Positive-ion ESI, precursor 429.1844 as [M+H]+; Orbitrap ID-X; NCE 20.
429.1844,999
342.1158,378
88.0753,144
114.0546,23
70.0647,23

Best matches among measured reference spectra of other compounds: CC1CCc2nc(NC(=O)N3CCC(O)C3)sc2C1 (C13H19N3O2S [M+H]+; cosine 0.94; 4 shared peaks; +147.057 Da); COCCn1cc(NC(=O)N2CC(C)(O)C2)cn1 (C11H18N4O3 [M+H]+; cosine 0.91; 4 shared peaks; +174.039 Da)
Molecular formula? C21H22F2N6O2
Key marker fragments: 70.0647 = pyrrolinium (proline/pyrrolidine immonium)
Compound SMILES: O=C(Nc1cnn2ccc(N3CCCC3c3cc(F)ccc3F)nc12)N1CCC(O)C1
Compound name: Larotrectinib
